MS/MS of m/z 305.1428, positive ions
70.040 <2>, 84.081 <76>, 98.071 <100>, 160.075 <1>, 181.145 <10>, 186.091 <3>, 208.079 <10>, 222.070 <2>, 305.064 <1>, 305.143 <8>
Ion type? [M+H]+. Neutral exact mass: 304.1358. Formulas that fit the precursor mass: C15H20N4OS (-0.9 ppm), C10H23F2N2O4P (-2.7 ppm), C14H24O5S (+3.5 ppm), C16H21N2O2P (+4.8 ppm); 17 CHNOPSFCl formulas within 5 ppm. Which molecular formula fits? C15H20N4OS. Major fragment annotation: 208.079 C11H14NOS+; 181.145 C9H17N4+; 98.071 C4H8N3+; 84.081 C5H10N+. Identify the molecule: 1-[2-(4-ETHYL-4H-1,2,4-TRIAZOL-3-YL)PIPERIDIN-1-YL]-2-(THIOPHEN-3-YL)ETHAN-1-ONE. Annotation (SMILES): CCn1cnnc1C1CCCCN1C(=O)Cc1ccsc1. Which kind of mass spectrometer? Orbitrap ID-X. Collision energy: NCE 30%.
